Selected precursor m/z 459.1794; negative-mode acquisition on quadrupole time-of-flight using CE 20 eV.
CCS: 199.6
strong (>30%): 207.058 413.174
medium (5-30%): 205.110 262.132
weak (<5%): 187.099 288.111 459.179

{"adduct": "[M+HCOO]-", "formula": "C20H23FN6O3", "neutral_losses": "CH2O2 (formic acid from the adduct) to 413.174", "groups": "amide, urea, benzene ring, pyridine, piperazine, aryl fluoride", "smiles": "NC(=O)c1cccnc1N1CCN(C(=O)CNC(=O)NCc2ccc(F)cc2)CC1"}
